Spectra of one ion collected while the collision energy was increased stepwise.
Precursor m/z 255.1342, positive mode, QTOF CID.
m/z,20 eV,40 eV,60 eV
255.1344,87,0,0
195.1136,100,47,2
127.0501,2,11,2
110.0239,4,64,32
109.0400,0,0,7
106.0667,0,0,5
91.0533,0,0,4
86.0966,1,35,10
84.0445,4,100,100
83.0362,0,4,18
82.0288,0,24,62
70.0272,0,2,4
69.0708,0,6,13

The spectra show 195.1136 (C10H15N2O2+) as the strongest signal at low energy, with 84.0445 (C4H6NO+) taking its place at high energy.
Adduct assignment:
[M+H]+
Peak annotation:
195.1136 C10H15N2O2+, 127.0501 C5H7N2O2+, 110.0239 C5H4NO2+, 86.0966 C5H12N+, 84.0445 C4H6NO+, 83.0362 C4H5NO+, 82.0288 C4H4NO+, 69.0708 C5H9+
Give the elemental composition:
C12H18N2O4
Putative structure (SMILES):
O=C(OC)C(NC(=O)c1ocnc1C)C(C)(C)C
